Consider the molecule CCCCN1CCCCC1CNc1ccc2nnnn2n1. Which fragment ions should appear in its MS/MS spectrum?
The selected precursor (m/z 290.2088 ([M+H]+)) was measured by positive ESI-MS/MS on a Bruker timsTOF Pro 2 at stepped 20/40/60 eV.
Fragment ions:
[
mz: 84.0810 | relInt: 0.28 | ann: C5H10N+,
mz: 97.0886 | relInt: 0.04 | ann: C6H11N+,
mz: 98.0969 | relInt: 0.13 | ann: C6H12N+,
mz: 112.1124 | relInt: 0.04 | ann: C7H14N+,
mz: 123.0669 | relInt: 0.04,
mz: 138.1282 | relInt: 0.03 | ann: C9H16N+,
mz: 140.1438 | relInt: 1.00 | ann: C9H18N+,
mz: 154.1595 | relInt: 0.05 | ann: C10H20N+,
mz: 290.2088 | relInt: 0.03 | ann: C14H24N7+
]
CCS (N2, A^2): 166.8
